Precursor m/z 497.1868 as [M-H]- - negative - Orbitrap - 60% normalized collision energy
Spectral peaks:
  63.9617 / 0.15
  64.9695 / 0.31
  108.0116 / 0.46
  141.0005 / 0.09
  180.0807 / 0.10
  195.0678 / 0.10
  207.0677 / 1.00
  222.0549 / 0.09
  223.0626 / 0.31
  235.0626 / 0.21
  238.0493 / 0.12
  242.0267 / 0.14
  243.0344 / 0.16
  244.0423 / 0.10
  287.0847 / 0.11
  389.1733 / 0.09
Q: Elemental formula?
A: C25H30N4O5S
Q: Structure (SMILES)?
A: CN(C)S(=O)(=O)c1ccc(C(O)=C2C(=O)C(=O)N(CCN3CCCCC3)C2c2cccnc2)cc1
